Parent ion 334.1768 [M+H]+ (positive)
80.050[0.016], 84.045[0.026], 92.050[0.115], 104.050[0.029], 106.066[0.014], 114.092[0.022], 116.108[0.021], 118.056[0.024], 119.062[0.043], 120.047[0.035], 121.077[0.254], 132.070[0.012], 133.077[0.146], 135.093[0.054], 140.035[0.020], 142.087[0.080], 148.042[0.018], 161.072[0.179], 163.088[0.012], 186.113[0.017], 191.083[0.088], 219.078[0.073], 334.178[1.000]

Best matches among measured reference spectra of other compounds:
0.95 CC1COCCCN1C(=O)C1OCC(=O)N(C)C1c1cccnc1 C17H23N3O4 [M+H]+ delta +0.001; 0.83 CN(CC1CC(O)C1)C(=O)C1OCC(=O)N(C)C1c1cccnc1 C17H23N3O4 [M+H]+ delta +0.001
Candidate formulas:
C17H23N3O4 (+2.0 ppm), C12H24ClN7O2 (+4.6 ppm), C12H23F4N3O3 (+5.9 ppm); 31 CHNOPSFCl formulas within 10 ppm
Molecular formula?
C17H23N3O4
What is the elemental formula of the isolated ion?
C17H24N3O4+
2D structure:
CC1CN(C(=O)C2OCC(=O)N(C)C2c2cccnc2)CCCO1
Title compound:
rac-(5R,6S)-4-methyl-6-(2-methyl-1,4-oxazepane-4-carbonyl)-5-(pyridin-3-yl)morpholin-3-one
Instrument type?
Bruker timsTOF Pro 2
Which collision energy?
stepped 20/40/60 eV
Collision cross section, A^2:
181.9
